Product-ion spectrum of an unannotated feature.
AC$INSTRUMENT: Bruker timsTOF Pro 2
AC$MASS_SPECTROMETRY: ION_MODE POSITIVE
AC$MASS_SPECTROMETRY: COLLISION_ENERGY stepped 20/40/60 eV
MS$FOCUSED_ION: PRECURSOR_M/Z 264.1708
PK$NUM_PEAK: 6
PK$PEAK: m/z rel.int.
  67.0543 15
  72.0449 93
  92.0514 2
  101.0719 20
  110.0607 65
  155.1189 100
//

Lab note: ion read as [M+H]+, so M = 264.1708 - 1.0073 = 263.1635 Da.
formula_candidates=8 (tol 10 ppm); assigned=C14H21N3O2; error=+0.6 ppm; rdbe=6
Identify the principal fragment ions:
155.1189 C8H15N2O+, loss of C6H7NO
110.0607 C6H8NO+, loss of C8H14N2O
101.0719 C4H9N2O+, loss of C10H13NO
72.0449 C3H6NO+, loss of C11H16N2O
67.0543 C5H7+, loss of C9H15N3O2
Substructures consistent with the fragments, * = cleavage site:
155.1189 *C1CCN(C(=O)N(C)C)CC1
110.0607 *Oc1ccc(C)cn1
72.0449 *C(=O)N(C)C
Formula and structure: C14H21N3O2; Cc1ccc(OC2CCN(C(=O)N(C)C)CC2)nc1
